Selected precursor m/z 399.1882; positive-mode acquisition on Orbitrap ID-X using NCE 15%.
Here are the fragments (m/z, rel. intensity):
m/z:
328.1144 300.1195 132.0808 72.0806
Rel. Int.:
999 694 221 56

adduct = [M+H]+
neutral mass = 398.1806
candidate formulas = C23H24F2N2O2 (+0.9 ppm), C13H22F4N8O2 (+1.9 ppm), C18H25ClF2N6 (+3.0 ppm), C23H27FN2OS (-4.7 ppm); 53 CHNOPSFCl formulas within 5 ppm
formula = C23H24F2N2O2
fragments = 328.1144 C19H16F2NO2+; 300.1195 C18H16F2NO+; 132.0808 C9H10N+; 72.0806 C4H10N+
rdbe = 12
groups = amide; benzene ring; pyrrolidine
smiles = O=C(C1Cc2ccccc2CN1C(=O)Cc1ccc(C(F)F)cc1)N1CCCC1
